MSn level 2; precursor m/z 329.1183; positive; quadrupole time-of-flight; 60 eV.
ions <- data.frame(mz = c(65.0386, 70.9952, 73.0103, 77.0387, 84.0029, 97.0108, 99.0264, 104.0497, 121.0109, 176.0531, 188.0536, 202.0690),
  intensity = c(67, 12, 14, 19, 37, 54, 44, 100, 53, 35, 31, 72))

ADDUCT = [M+H]+
NEUTRAL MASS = 328.1106
FORMULA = C15H16N6OS
FRAGMENTS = 202.0690 C12H12NS+, 188.0536 C11H10NS+, 176.0531 C10H10NS+
SMILES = Cc1nc(-c2ccccc2)sc1C(C)NC(=O)Cn1cnnn1
